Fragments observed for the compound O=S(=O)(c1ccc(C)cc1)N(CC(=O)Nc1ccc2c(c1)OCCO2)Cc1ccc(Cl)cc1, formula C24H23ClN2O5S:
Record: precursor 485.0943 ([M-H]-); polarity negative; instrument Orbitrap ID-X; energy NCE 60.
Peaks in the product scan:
63.9619: 48 <O2S->
91.0547: 24 <C7H7->
107.0497: 6 <C7H7O->
155.0165: 100 <C7H7O2S->
